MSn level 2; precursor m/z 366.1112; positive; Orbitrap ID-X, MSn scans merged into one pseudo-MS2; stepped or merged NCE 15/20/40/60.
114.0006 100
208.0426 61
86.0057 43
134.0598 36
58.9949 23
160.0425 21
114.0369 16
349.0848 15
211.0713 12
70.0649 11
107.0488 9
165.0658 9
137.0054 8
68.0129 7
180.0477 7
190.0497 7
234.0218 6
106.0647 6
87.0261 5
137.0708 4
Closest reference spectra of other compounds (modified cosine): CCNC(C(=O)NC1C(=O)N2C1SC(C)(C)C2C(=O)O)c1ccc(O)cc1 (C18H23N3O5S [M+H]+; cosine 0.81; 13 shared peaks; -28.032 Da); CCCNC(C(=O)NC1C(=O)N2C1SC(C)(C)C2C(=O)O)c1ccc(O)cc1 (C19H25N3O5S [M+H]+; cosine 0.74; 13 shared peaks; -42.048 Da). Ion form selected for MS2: [M+H]+. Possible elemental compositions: C15H21ClFNO6 (-0.6 ppm), C16H19N3O5S (-1.7 ppm), C11H22F2NO8P (-3.2 ppm), C12H22ClF2NO7 (-3.7 ppm); 53 CHNOPSFCl formulas within 5 ppm. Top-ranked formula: C16H19N3O5S. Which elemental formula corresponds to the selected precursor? C16H20N3O5S+. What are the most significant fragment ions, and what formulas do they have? 208.0426 C10H10NO2S+; 160.0425 C6H10NO2S+; 134.0598 C8H8NO+; 114.0006 C4H4NOS+; 58.9949 C2H3S+. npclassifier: Amino acids and Peptides; β-lactams; Penicillins. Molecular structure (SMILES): c1cc(C(N)C(=O)NC2C(=O)N3C2SC(C)(C)C3C(=O)O)ccc1O. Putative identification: amoxicillin. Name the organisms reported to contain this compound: Podophyllum peltatum, Arundo donax.
